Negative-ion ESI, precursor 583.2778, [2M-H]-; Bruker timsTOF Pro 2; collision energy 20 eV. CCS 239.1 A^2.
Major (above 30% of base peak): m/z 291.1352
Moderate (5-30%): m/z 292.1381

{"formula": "C15H20N2O4", "fragments": "291.1352 C15H19N2O4-"}
